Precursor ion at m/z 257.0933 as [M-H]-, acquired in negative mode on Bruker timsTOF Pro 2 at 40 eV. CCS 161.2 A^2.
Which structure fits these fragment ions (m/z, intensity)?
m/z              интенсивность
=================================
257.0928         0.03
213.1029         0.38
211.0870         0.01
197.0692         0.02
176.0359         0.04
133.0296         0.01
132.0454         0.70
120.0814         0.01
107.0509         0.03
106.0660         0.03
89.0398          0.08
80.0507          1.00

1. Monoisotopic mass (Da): 258.1004
2. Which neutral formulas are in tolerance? C14H14N2O3 (+0.5 ppm), C7H19FN4OS2 (+8.3 ppm), C7H19N2O6P (+9.7 ppm); 25 CHNOPSFCl formulas within 10 ppm
3. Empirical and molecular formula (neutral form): C14H14N2O3
4. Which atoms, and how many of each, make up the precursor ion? C14H13N2O3-
5. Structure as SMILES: Cc1cc(NC(=O)c2cccn2C)ccc1C(=O)O
